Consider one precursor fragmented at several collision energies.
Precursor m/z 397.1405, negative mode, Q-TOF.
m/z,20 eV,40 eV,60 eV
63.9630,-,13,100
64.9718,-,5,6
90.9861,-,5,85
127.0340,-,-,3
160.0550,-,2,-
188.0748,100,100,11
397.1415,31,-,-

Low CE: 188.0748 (C8H14NO2S-) most intense. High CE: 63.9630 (O2S-) most intense.
Adduct:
[M-H]-
Annotate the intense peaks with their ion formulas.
188.0748 C8H14NO2S-, 90.9861 C2H3O2S-, 63.9630 O2S-
Chemical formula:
C19H24F2N2O3S
SMILES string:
O=C(NC1CCCc2c(F)cc(F)cc21)N1CCC2(CCC2)S(=O)(=O)CC1
